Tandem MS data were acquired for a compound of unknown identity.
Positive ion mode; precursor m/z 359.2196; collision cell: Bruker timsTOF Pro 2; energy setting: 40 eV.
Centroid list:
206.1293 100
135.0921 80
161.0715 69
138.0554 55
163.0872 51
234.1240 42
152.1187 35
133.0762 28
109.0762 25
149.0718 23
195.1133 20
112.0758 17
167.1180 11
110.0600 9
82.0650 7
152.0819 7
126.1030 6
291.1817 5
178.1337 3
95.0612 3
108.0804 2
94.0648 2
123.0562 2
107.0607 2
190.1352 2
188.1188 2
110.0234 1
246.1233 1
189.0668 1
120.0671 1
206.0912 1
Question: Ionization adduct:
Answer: [M+H]+
Question: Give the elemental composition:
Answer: C18H26N6O2
Question: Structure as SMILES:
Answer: CCN1C(=O)CC(C(=O)N(C)CCn2cccn2)C1c1cnn(C)c1C
